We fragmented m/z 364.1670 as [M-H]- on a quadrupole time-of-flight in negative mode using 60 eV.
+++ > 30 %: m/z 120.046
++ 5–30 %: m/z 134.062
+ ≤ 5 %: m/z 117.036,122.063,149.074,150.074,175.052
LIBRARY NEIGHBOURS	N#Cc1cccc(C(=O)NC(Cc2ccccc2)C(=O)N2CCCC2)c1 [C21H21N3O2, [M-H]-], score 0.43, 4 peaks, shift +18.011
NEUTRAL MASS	365.1739
FORMULA	C21H23N3O3
PRECURSOR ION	C21H22N3O3-
FRAGMENTS	175.052 C9H7N2O2-; 134.062 C8H8NO-; 120.046 C7H6NO-
GROUPS	amide; benzene ring; pyrrolidine
SMILES	NC(=O)c1ccc(CNC(=O)C2CCCN2C(=O)Cc2ccccc2)cc1
